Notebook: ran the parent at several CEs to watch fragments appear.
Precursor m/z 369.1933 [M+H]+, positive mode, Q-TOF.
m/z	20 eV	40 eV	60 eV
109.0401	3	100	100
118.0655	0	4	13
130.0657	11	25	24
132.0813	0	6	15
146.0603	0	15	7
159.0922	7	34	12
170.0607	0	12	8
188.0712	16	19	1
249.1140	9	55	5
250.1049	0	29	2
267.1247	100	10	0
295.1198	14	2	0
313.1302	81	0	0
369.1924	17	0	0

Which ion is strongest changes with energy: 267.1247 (C15H15N4O+) at the low end, 109.0401 (C5H5N2O+) at the high end.
Question: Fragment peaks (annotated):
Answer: 313.1302 C16H17N4O3+; 295.1198 C16H15N4O2+; 267.1247 C15H15N4O+; 249.1140 C15H13N4+; 188.0712 C11H10NO2+; 170.0607 C11H8NO+; 159.0922 C10H11N2+; 146.0603 C9H8NO+
Question: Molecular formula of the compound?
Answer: C20H24N4O3
Question: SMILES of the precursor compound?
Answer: Cc1cc(C(=O)NC(Cc2c[nH]c3ccccc23)C(=O)O)nn1C(C)(C)C
